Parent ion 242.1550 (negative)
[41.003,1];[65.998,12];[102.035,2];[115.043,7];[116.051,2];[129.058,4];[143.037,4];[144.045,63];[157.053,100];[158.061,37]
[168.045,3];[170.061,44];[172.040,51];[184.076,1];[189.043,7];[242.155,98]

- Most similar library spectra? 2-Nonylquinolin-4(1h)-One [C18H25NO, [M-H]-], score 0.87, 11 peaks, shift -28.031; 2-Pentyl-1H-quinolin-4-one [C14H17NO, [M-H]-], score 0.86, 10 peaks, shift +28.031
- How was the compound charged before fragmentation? [M-H]-
- What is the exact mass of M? 243.1623
- So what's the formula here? C16H21NO
- Calculated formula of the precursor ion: C16H20NO-
- Which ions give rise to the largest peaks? 170.061 C11H8NO-, 157.053 C10H7NO-, 144.045 C9H6NO-
- State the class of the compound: Organoheterocyclic compounds > Quinolines and derivatives
- Substructure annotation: benzene ring; pyridine
- Output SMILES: CCCCCCCc1cc(=O)c2ccccc2[nH]1
- Name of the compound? 2-heptylquinolin-4(1H)-one
- Source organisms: Ruta graveolens, Pseudomonas aeruginosa
- Which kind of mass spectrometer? Orbitrap ID-X, MSn scans merged into one pseudo-MS2
- CE: NCE 20/40/60 merged
